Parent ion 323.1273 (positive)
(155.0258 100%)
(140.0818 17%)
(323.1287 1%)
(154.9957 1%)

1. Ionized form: [M+H]+
2. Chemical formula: C15H19ClN4O2
3. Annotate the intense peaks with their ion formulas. 155.0258 C8H8ClO+; 140.0818 C6H10N3O+
4. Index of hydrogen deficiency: 8
5. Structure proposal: COc1ccc(CNCc2nnc3n2CCOCC3)c(Cl)c1
6. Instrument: Orbitrap ID-X
7. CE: NCE 30
